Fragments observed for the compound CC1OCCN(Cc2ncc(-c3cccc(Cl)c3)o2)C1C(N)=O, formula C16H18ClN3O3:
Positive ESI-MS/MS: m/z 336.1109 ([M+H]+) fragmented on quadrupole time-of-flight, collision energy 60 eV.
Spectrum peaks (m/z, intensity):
high (>30%): 100.076 102.047 137.016
mid (5-30%): 84.045 99.069 101.039 111.000 112.076 138.996
low (<5%): 75.023 82.065 98.061
CCS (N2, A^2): 180.7
